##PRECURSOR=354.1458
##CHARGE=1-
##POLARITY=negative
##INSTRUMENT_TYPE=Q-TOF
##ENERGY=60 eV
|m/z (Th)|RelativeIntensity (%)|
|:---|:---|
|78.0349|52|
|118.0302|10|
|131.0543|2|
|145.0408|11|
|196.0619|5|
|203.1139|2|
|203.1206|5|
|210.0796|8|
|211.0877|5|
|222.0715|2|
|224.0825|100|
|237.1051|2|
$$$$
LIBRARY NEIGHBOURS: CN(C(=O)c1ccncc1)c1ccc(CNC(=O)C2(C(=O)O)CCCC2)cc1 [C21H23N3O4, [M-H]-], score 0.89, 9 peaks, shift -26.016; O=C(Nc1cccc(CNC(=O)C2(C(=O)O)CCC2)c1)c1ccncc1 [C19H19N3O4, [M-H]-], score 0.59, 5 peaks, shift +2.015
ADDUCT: [M-H]-
CANDIDATE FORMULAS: C19H21N3O4 (-0.4 ppm), C16H25ClF3NO2 (+1.4 ppm), C19H27ClFNS (-1.7 ppm), C10H20F3N9S (+4.6 ppm), C16H25N3O4S (-9.9 ppm); 61 CHNOPSFCl formulas within 10 ppm
FORMULA: C19H21N3O4
PRECURSOR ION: C19H20N3O4-
FRAGMENTS: 224.0825 C13H10N3O-; 211.0877 C13H11N2O-; 203.1206 C12H15N2O-; 118.0302 C7H4NO-; 78.0349 C5H4N-
GROUPS: carboxylic acid; amide; benzene ring; pyridine
NAME: 2,2-dimethyl-2-({[4-(N-methylpyridine-4-amido)phenyl]methyl}carbamoyl)acetic acid
SMILES: c1(N(C)C(=O)c2ccncc2)ccc(CNC(=O)C(C)(C)C(=O)O)cc1
